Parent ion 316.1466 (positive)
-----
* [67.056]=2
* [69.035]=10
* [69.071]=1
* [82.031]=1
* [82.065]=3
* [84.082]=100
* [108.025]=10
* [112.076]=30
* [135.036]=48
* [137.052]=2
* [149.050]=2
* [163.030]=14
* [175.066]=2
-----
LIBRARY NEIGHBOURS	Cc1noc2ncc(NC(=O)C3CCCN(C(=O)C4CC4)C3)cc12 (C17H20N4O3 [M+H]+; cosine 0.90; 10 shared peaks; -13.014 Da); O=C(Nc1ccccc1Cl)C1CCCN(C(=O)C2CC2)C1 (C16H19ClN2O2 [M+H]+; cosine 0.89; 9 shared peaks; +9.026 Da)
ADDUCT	[M+H]+
NEUTRAL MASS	315.1383
FORMULA	C17H18FN3O2
FRAGMENTS	163.030 C8H4FN2O+; 135.036 C7H4FN2+; 112.076 C6H10NO+; 108.025 C6H3FN+; 84.082 C5H10N+; 69.035 C4H5O+
DIAGNOSTIC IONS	84.082 = tetrahydropyridinium (piperidine type)
GROUPS	amide; nitrile; benzene ring; piperidine; aryl fluoride
SMILES	N(C(=O)C1CCCN(C(=O)C2CC2)C1)c1ccc(F)c(C#N)c1
INSTRUMENT	Bruker timsTOF Pro 2
COLLISION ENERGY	60 eV
CCS	179.2
